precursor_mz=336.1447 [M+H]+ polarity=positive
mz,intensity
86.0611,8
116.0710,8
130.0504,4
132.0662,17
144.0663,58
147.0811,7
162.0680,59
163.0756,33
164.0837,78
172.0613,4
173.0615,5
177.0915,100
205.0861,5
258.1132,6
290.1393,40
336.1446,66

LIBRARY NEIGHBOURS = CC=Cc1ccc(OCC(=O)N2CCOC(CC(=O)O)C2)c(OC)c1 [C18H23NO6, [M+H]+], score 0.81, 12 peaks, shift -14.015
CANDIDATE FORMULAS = C17H21NO6 (+1.6 ppm), C15H26FNO2S2 (-4.4 ppm), C18H22FNO2S (+5.7 ppm), C8H20F3N7O2S (+6.8 ppm), C17H22ClN3O2 (-7.9 ppm); 49 CHNOPSFCl formulas within 10 ppm
FORMULA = C17H21NO6
FRAGMENTS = 290.1393 C16H20NO4+; 177.0915 C11H13O2+; 164.0837 C10H12O2+; 163.0756 C10H11O2+; 162.0680 C10H10O2+; 144.0663 C6H10NO3+; 132.0662 C5H10NO3+; 116.0710 C5H10NO2+
SMILES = CC=Cc1ccc(OCC(=O)N2CCOCC2C(=O)O)c(OC)c1
INSTRUMENT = Bruker timsTOF Pro 2
COLLISION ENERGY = 20 eV
CCS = 182.4
